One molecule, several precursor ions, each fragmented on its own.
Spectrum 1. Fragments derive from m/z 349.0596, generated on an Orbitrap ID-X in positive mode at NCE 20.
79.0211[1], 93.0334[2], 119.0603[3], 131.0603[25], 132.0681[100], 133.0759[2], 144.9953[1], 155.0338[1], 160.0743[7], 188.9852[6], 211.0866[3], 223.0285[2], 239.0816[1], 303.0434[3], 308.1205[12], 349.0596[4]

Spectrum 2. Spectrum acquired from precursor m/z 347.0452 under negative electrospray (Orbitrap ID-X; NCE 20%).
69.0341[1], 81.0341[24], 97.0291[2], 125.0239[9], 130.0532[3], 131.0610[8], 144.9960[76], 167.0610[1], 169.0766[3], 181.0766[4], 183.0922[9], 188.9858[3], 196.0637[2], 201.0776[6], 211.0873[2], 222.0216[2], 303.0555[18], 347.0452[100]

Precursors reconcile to 348.0523 from 349.0596 as [M+H]+; 348.0525 from 347.0452 as [M-H]-.
Which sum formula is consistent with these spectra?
C14H12N4O5S
Annotate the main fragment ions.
from the [M-H]- precursor, 303.0555 C13H11N4O3S-; 188.9858 C6H5O5S-; 144.9960 C5H5O3S-; 125.0239 C6H5O3-; 81.0341 C5H5O-
Top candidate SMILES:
Cc1oc(C(=O)O)cc1S(=O)(=O)Nc1ccccc1-n1ccnn1
